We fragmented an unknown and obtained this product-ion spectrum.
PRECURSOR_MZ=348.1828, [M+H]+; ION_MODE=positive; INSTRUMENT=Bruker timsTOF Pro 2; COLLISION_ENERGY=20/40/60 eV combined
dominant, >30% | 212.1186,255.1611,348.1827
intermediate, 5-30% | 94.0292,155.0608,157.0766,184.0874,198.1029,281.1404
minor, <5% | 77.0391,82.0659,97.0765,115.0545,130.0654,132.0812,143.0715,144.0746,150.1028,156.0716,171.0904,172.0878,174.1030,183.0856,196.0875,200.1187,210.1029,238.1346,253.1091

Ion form [M+H]+; neutral M computed as 348.1828 - 1.0073 = 347.1755.
Of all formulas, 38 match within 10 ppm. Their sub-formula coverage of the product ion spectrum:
C17H22FN5O2 -0.7 ppm, 92%
C12H23ClFN9 +1.8 ppm, 70%
C20H21N5O +2.6 ppm, 96%
C12H25N7O3S +4.5 ppm, 70%
C17H25N5OS -7.1 ppm, 92%
C20H21N5O explains the most fragment signal, so it is taken as the formula (+2.6 ppm, 13 rings plus double bonds).
Top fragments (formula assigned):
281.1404 C16H17N4O+, loss of C4H5N
255.1611 C15H19N4+, loss of C5H3NO
212.1186 C13H14N3+, loss of C7H8N2O
198.1029 C12H12N3+, loss of C8H10N2O
184.0874 C11H10N3+, loss of C9H12N2O
Candidate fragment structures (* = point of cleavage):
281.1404 *C(=O)N1CCCN(c2ccc(-c3ccccc3)nn2)CC1
255.1611 *N1CCCN(c2ccc(-c3ccccc3)nn2)CC1
Formula C20H21N5O - structure O=C(c1ccc[nH]1)N1CCCN(c2ccc(-c3ccccc3)nn2)CC1.
